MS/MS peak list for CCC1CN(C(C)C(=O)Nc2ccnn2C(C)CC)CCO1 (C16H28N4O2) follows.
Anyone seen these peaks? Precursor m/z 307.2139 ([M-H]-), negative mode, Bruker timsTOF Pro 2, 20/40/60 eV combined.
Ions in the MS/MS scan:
strong (>30%): 307.214 [C16H27N4O2-]
medium (5-30%): 82.041 [C3H4N3-] 108.021 [C4H2N3O-] 164.119 [C9H14N3-] 252.154
weak (<5%): 192.112 [C10H14N3O-] 193.111 [C9H13N4O-] 251.151 [C12H19N4O2-]
Ion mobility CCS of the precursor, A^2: 188.2
